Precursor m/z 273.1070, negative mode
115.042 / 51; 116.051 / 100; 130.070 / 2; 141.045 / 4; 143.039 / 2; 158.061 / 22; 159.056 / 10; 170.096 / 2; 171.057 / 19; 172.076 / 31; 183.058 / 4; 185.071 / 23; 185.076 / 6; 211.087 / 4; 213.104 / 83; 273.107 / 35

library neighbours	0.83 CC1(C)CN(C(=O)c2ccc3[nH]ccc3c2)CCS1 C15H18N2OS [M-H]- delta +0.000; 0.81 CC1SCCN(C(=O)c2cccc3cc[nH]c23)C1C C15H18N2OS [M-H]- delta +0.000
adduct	[M-H]-
neutral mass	274.1140
candidate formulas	C15H18N2OS (+1.1 ppm), C20H15F (-5.5 ppm), C16H19O2P (+7.3 ppm); 27 CHNOPSFCl formulas within 10 ppm
formula	C15H18N2OS
fragments	213.104 C13H13N2O-, 116.051 C8H6N-, 115.042 C8H5N-
smiles	CC1SCCN(C(=O)c2ccc3cc[nH]c3c2)C1C
instrument	Bruker timsTOF Pro 2
collision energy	40 eV
ccs	167.1
